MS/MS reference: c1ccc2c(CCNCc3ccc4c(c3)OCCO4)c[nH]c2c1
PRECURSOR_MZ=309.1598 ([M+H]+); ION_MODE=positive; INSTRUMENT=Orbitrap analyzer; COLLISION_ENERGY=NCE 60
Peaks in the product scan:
Strong, >30% | 149.059
Medium, 5-30% | 91.054, 93.070, 121.065, 123.044
Weak, <5% | 77.038, 95.049, 103.054, 105.033, 129.070, 131.049, 144.081, 156.081
